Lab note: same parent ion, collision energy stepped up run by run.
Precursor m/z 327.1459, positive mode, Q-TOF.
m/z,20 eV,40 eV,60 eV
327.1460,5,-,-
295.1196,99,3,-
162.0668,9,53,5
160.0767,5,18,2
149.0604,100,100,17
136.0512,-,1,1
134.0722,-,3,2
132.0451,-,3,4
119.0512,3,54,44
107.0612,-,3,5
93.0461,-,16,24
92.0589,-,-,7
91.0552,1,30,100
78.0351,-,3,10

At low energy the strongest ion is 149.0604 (C9H9O2+), but at high energy 91.0552 (C7H7+) outgrows it.
Question: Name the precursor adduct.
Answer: [M+H]+
Question: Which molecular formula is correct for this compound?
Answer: C17H18N4O3
Question: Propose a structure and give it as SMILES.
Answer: c1ccc(C(=O)NCCn2nc3ccccn3c2=O)c(COC)c1
